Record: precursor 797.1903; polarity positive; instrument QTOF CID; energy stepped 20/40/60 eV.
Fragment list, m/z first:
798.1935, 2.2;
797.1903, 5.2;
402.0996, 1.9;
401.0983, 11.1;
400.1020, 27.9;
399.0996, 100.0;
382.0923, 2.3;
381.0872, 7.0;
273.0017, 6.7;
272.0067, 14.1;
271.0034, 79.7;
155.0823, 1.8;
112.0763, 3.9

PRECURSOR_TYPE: [2M+H]+
Precursor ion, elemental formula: C36H35F6N4O6S2+
Can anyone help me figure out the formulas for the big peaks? 271.0034 C12H6F3O2S+; 112.0763 C6H10NO+
What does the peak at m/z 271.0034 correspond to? C12H6F3O2S+
Candidate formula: C18H17F3N2O3S
IHD? 10
Q: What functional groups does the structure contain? amide; lactam; benzene ring; thiophene; trifluoromethyl
What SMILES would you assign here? CC1(CNC(=O)c2ccc(-c3ccc(OC(F)(F)F)cc3)s2)CCC(=O)N1
